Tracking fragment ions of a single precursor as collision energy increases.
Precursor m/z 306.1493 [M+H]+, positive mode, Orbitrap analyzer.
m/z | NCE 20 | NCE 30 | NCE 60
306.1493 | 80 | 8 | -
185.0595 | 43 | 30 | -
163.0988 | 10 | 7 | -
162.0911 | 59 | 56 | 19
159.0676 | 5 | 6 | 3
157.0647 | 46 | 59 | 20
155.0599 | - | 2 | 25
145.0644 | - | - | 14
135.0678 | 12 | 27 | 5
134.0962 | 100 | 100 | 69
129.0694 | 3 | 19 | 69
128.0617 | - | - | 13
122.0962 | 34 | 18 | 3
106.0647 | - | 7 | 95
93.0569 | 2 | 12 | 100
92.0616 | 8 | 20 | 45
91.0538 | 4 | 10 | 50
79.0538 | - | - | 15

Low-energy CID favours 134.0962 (C9H12N+), whereas high-energy CID favours 93.0569 (C6H7N+).
FRAGMENTS: 185.0595 C12H9O2+, 162.0911 C10H12NO+, 157.0647 C11H9O+, 145.0644 C10H9O+, 135.0678 C8H9NO+, 134.0962 C9H12N+, 129.0694 C10H9+, 128.0617 C10H8+
FORMULA: C20H19NO2
SMILES: CCN(C(=O)COc1ccc2ccccc2c1)c1ccccc1
NAME: N-ethyl-2-(2-naphthyloxy)-N-phenylacetamide
